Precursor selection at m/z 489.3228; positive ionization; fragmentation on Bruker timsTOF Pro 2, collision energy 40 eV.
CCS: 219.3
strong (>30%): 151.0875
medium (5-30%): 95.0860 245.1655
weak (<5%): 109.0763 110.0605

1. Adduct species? [2M+H]+
2. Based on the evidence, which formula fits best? C15H20N2O
3. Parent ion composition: C30H41N4O2+
4. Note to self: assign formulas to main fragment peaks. 245.1655 C15H21N2O+; 151.0875 C8H11N2O+; 95.0860 C7H11+
5. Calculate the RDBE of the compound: 7
6. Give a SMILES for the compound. CC(=O)Nc1cccc(NC2CCCC3CC32)c1
